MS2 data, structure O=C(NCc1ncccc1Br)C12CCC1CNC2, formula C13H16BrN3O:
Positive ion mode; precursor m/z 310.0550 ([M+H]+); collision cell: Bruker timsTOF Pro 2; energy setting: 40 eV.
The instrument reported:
79.055 81
80.050 44
81.058 67
94.065 349
96.081 999
169.960 285
186.987 210
198.986 57
CCS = 168.2
